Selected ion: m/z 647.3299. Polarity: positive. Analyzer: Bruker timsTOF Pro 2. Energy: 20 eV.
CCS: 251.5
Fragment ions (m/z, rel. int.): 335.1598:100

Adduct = [2M+Na]+
Neutral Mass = 312.1699
Formula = C16H20N6O
Fragments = 335.1598 C16H20N6NaO+
